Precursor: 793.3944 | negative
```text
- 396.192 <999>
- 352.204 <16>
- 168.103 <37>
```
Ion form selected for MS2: [2M-H]-. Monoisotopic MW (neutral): 397.2002. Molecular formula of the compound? C22H27N3O4. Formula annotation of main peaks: 396.192 C22H26N3O4-; 168.103 C9H14NO2-. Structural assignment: O=C(O)C1CC2CCCCC2N1C(=O)C1CCN(c2nc3ccccc3o2)CC1. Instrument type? Bruker timsTOF Pro 2. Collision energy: 40 eV. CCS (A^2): 286.8.
